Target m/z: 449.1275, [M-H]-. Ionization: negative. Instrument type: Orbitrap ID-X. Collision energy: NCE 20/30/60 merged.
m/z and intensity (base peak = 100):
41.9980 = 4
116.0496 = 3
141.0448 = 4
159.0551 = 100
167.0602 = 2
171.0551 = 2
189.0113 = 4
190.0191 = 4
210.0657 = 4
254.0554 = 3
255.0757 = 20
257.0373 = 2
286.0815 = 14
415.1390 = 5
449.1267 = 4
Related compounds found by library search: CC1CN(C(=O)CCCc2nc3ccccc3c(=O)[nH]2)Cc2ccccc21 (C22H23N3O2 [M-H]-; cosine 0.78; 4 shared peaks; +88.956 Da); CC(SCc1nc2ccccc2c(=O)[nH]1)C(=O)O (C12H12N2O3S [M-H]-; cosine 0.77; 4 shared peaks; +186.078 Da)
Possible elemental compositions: C25H23ClN2O4 (+0.3 ppm), C16H16F6N8O (-0.8 ppm), C14H21F3N10S2 (+0.8 ppm), C12H25Cl2F5N6O2 (+2.6 ppm), C23H22N4O4S (-3.1 ppm); 140 CHNOPSFCl formulas within 5 ppm
What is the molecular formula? C23H22N4O4S
Are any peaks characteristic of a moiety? 41.9980 = cyanate
Anyone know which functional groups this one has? ester; amide; methoxy; thioether; benzene ring; indole; pyrimidine
Top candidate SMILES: O=c1nc(CSCC(=O)NC(Cc2c[nH]c3ccccc23)C(=O)OC)[nH]c2ccccc12
